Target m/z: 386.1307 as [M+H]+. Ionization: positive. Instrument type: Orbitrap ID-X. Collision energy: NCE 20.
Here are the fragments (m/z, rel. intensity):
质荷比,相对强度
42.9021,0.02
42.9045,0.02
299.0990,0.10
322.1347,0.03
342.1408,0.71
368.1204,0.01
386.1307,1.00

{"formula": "C20H17F2N3O3", "fragments": "342.1408 C19H18F2N3O+, 299.0990 C17H13F2N2O+", "neutral_losses": "CO2 (carbon dioxide) to 342.1408", "class": "Quinolines and derivatives / Phenylquinolines", "smiles": "O=C(O)c1cn(-c2ccc(F)cc2)c2cc(N3CCNCC3)c(F)cc2c1=O", "name": "Sarafloxacin"}
